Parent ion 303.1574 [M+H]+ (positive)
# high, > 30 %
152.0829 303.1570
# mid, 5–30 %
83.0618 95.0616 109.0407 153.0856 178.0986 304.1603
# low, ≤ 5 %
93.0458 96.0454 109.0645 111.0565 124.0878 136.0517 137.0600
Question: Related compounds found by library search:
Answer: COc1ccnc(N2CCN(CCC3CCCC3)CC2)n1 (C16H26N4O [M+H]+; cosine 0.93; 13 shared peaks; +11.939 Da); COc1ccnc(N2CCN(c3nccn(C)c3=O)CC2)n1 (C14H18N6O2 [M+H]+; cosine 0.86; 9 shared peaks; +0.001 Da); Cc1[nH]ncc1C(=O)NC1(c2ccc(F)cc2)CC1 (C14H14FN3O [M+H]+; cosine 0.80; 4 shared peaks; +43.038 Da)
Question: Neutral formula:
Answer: C14H18N6O2
Question: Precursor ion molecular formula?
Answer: C14H19N6O2+
Question: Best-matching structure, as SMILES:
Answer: COc1ccnc(N2CCN(c3nccc(OC)n3)CC2)n1
Question: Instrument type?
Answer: Bruker timsTOF Pro 2
Question: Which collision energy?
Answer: stepped 20/40/60 eV
Question: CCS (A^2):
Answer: 172.6
